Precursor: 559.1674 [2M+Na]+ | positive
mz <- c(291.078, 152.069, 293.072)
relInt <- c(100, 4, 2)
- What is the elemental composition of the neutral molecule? C12H16N2O3S
- What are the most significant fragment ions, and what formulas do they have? 291.078 C12H16N2NaO3S+, 152.069 C6H11NNaO2+
- Identify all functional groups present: carboxylic acid; amide; piperidine; thiazole
- Molecular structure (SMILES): O=C(O)C1CCCN(C(=O)CCc2nccs2)C1
- Instrument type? Bruker timsTOF Pro 2
- Collision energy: stepped 20/40/60 eV
- CCS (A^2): 216.3
